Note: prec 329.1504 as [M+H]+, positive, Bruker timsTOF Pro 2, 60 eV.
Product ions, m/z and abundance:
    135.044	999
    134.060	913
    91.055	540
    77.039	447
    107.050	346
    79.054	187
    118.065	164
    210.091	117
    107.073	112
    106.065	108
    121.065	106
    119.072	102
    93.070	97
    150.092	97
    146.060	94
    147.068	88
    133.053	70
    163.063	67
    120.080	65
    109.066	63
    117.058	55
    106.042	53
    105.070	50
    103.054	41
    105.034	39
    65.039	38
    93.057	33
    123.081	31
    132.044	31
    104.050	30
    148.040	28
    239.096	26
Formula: C18H20N2O4
Smiles: COc1ccc(C)cc1NC(=O)COc1cc(C)ccc1C(N)=O
